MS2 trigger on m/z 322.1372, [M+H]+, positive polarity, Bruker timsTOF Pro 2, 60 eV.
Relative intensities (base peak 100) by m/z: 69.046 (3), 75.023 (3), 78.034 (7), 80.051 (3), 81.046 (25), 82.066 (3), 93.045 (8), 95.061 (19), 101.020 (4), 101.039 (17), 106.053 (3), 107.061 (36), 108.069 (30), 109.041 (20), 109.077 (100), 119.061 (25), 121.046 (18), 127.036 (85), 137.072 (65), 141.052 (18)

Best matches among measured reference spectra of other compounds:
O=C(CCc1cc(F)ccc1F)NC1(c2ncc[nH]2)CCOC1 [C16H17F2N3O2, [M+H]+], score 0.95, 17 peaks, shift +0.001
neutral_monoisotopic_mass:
321.1289
Predicted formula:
C16H17F2N3O2
What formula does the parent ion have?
C16H18F2N3O2+
Anyone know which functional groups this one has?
amide; benzene ring; imidazole; aryl fluoride
Please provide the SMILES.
O=C(CCc1ccc(F)cc1F)NC1(c2ncc[nH]2)CCOC1
